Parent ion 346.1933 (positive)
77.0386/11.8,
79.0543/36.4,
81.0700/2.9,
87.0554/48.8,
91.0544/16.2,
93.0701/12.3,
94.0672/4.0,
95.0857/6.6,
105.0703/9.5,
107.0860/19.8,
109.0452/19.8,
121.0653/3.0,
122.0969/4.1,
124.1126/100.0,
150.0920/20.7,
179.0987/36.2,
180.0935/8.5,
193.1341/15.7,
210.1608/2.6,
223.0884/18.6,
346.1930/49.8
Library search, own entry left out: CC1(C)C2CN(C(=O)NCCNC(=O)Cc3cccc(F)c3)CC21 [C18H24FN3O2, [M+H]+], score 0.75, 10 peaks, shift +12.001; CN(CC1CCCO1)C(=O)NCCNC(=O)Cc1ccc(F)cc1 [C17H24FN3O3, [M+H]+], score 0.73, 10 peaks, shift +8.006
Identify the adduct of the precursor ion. [M+H]+
Proposed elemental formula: C19H24FN3O2
Fragment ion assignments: 179.0987 C10H12FN2+, 124.1126 C8H14N+, 107.0860 C8H11+, 87.0554 C3H7N2O+, 79.0543 C6H7+
Substructures: amide; urea; benzene ring; pyrrolidine; aryl fluoride
Elucidated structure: O=C(Cc1cccc(F)c1)NCCNC(=O)N1CC2CC=CCC2C1
Which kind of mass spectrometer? Bruker timsTOF Pro 2
Collision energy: 20/40/60 eV combined
CCS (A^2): 190.7
